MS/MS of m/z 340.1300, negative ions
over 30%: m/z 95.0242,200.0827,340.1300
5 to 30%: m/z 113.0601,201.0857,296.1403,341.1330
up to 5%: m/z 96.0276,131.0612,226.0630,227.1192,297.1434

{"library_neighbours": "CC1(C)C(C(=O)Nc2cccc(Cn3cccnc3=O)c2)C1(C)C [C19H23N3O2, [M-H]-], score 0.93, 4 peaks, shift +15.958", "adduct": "[M-H]-", "neutral_mass": "341.1376", "formula": "C18H19N3O4", "precursor_ion": "C18H18N3O4-", "fragments": "296.1403 C17H18N3O2-; 200.0827 C11H10N3O-; 113.0601 C6H9O2-; 95.0242 C4H3N2O-", "rdbe": "11", "name": "2,2-dimethyl-1-({3-[(2-oxo-1,2-dihydropyrimidin-1-yl)methyl]phenyl}carbamoyl)cyclopropane-1-carboxylic acid", "smiles": "CC1(C)CC1(C(=O)O)C(=O)Nc1cccc(Cn2cccnc2=O)c1", "instrument": "Bruker timsTOF Pro 2", "collision_energy": "20/40/60 eV combined", "ccs": "190.6"}
